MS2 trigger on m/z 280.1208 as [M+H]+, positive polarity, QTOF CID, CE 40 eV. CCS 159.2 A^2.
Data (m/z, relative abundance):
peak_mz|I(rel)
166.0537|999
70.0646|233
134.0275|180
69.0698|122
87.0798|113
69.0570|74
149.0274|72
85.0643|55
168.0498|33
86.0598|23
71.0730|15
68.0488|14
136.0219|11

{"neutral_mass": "279.1140", "formula": "C11H21NO5S", "smiles": "CCC(C)(CO)C(=O)NC1CS(=O)(=O)CC1OC"}
